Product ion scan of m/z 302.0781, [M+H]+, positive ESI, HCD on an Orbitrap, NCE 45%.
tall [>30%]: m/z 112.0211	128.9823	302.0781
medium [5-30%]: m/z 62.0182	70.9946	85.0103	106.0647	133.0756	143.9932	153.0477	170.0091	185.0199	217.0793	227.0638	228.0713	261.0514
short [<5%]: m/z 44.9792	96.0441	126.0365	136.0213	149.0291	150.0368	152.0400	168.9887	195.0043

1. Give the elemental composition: C15H15N3S2
2. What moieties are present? aniline nitrogen, benzene ring, thiazole
3. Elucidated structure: Cc1nc(C)c(-c2csc(Nc3ccc(C)cc3)n2)s1
